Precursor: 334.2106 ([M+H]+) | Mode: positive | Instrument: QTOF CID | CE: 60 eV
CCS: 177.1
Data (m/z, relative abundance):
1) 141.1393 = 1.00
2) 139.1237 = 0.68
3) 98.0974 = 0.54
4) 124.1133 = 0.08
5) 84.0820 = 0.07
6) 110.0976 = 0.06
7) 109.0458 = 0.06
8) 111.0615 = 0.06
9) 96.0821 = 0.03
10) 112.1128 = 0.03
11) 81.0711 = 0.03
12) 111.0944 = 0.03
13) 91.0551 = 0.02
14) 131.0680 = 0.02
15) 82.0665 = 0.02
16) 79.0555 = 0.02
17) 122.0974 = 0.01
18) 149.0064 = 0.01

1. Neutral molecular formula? C16H26F3N3O
2. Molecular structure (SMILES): O=C(NC(C1CCCC1)C(F)(F)F)N1CCN2CCCCC2C1
